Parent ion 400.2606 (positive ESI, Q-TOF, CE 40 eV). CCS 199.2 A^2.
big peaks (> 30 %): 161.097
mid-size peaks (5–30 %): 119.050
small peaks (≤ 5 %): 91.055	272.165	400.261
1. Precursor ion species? [M+H]+
2. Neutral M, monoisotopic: 399.2522
3. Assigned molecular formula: C23H33N3O3
4. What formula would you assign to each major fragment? 161.097 C11H13O+, 119.050 C8H7O+
5. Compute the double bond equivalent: 9
6. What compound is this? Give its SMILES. CC1(C)Cc2cccc(CN3CCC(C(=O)N4CCC(C(N)=O)CC4)CC3)c2O1
